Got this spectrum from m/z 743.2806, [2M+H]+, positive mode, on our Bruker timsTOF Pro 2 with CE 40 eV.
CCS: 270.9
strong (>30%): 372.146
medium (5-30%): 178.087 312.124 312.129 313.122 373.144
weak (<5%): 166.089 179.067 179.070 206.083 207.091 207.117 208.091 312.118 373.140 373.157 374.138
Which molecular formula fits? C20H21NO6. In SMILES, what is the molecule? COC(=O)Cc1ccc(OCC(=O)Nc2ccc3c(c2)OCCCO3)cc1.
